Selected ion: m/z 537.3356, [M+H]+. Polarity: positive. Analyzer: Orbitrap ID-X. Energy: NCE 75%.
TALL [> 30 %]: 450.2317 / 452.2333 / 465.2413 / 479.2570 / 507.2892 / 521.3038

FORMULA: C33H40N6O
SMILES: CC(C)(C)c1cc(-c2nc3ccc(-c4nc5ccc(N6CCN(C)CC6)cc5[nH]4)cc3[nH]2)cc(C(C)(C)C)c1O
